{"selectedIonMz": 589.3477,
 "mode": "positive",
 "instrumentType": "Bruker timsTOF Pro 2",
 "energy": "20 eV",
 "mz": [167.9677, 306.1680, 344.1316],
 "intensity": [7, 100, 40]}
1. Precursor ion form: [2M+Na]+
2. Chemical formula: C15H25NO4
3. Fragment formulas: 306.1680 C15H25NNaO4+
4. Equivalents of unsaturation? 4
